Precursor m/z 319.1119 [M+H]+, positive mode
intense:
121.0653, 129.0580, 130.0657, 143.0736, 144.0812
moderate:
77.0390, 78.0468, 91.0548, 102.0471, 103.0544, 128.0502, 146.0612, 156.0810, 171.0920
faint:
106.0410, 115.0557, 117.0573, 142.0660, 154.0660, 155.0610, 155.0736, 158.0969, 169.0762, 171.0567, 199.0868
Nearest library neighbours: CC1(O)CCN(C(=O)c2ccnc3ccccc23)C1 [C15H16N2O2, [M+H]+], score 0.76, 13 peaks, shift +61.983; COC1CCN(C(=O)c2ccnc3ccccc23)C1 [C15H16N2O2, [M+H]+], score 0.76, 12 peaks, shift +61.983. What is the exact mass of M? 318.1038. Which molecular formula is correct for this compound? C16H18N2O3S. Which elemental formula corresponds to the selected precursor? C16H19N2O3S+. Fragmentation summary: 130.0657 C9H8N+; 129.0580 C9H7N+; 128.0502 C9H6N+; 78.0468 C6H6+; 77.0390 C6H5+. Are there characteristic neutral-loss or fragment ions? 77.0390 = phenyl. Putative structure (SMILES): O=C(c1ccnc2ccccc12)N1CCS(=O)(=O)C(C)C1C. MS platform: Bruker timsTOF Pro 2. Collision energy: 60 eV. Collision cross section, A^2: 175.4.
